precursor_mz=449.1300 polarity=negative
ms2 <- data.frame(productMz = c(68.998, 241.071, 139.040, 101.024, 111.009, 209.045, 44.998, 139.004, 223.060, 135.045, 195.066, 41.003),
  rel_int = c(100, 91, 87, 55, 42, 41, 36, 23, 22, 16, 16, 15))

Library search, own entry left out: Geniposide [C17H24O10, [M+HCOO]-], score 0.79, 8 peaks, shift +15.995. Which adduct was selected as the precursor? [M+HCOO]-. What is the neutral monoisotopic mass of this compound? 404.1319. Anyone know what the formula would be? C17H24O11. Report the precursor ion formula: C18H25O13-. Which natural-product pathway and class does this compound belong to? Terpenoids / Monoterpenoids / Iridoids monoterpenoids. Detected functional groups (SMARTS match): ester; ketone; alcohol; methoxy; glycoside. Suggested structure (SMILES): COC(=O)C1=COC(OC2OC(CO)C(O)C(O)C2O)C2C(C)CC(=O)C12O. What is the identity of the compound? Hastatoside. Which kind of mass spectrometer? Orbitrap ID-X, MSn scans merged into one pseudo-MS2. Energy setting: NCE 15/20/40/60 merged.
